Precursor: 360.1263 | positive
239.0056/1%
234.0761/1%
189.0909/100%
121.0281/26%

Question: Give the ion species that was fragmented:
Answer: [M+H]+
Question: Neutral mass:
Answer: 359.1191
Question: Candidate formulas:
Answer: C19H21NO4S (-0.3 ppm), C14H22ClN5O2S (+2.1 ppm), C12H27ClN3O3PS (-2.5 ppm), C12H24ClFN3O4P (+3.7 ppm), C9H23Cl2N9S (+4.5 ppm); 42 CHNOPSFCl formulas within 5 ppm
Question: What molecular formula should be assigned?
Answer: C19H21NO4S
Question: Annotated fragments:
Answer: 189.0909 C12H13O2+, 121.0281 C7H5O2+
Question: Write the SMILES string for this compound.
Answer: COC(=O)c1cc(C)sc1NC(=O)c1ccc(OC2CCCC2)cc1
Question: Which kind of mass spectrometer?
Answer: Orbitrap ID-X
Question: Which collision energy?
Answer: NCE 15%
